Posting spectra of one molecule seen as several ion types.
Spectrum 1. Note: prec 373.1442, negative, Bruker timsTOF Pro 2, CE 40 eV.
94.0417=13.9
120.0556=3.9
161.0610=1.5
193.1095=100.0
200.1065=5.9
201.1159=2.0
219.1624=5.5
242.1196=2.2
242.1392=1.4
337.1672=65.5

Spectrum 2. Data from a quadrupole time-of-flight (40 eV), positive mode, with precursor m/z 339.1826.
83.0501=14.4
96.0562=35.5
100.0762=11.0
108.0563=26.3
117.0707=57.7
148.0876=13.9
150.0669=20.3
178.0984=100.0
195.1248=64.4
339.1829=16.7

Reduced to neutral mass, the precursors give 338.1748 from 373.1442 as [M+Cl]-, 338.1753 from 339.1826 as [M+H]+.
1. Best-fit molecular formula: C19H22N4O2
2. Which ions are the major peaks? from the [M+H]+ precursor, 195.1248 C9H15N4O+; 178.0984 C9H12N3O+; 117.0707 C9H9+; 108.0563 C5H6N3+; 96.0562 C4H6N3+
3. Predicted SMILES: O=C(NC1CCOCC1Nc1ccncn1)C1Cc2ccccc2C1
4. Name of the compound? N-[(3S,4S)-3-[(pyrimidin-4-yl)amino]oxan-4-yl]-2,3-dihydro-1H-indene-2-carboxamide
